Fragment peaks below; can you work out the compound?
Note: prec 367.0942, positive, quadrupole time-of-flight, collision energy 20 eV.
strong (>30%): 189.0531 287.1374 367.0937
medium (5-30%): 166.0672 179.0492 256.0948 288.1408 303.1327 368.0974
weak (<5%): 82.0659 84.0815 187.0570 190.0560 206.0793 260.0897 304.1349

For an [M+H]+ ion, the uncharged species has mass 367.0942 - 1.0073 = 366.0869 Da.
151 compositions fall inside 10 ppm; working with C14H17F3N2O4S (+2.2 ppm; RDBE 6).
Top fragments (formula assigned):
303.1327 C14H18F3N2O2+, loss of sulfur dioxide (O2S)
287.1374 C14H18F3N2O+, loss of O3S
256.0948 C13H13F3NO+, loss of CH5NO3S
206.0793 C9H11F3NO+, loss of C5H7NO3S
189.0531 C9H8F3O+, loss of C5H10N2O3S
Result: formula C14H17F3N2O4S, SMILES CN1CCC(C(=O)NCCc2ccccc2OC(F)(F)F)S1(=O)=O
